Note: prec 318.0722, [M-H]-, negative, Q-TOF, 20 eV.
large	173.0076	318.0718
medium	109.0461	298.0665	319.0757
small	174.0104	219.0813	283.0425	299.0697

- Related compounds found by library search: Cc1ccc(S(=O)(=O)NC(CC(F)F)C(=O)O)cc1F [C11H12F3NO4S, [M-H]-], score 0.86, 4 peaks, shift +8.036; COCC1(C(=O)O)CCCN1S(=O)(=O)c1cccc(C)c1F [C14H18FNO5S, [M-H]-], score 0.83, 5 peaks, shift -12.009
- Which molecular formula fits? C15H14FN3O2S
- MS2 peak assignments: 298.0665 C15H12N3O2S-; 173.0076 C7H6FO2S-; 109.0461 C7H6F-
- Annotation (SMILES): CNc1ccc(C#N)cc1NS(=O)(=O)c1ccc(C)cc1F
- Name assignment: N-[5-cyano-2-(methylamino)phenyl]-2-fluoro-4-methylbenzene-1-sulfonamide
